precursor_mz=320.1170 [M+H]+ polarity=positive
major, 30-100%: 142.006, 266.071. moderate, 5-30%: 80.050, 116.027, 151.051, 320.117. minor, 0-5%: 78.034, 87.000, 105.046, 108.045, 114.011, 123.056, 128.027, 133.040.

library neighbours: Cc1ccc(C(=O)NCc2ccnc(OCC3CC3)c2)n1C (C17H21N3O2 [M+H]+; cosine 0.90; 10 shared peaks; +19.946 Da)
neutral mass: 319.1088
candidate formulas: C12H19FN3O4P (0.0 ppm), C16H18ClN3O2 (+3.0 ppm), C10H19F2NO8 (+5.8 ppm), C10H18F4N3O2P (+7.7 ppm), C9H14F5N5O2 (+9.3 ppm); 53 CHNOPSFCl formulas within 10 ppm
formula: C16H18ClN3O2
smiles: c1(OCC2CC2)cc(CNC(=O)c2cc(Cl)cn2C)ccn1
instrument: Bruker timsTOF Pro 2
collision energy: stepped 20/40/60 eV
ccs: 179.6
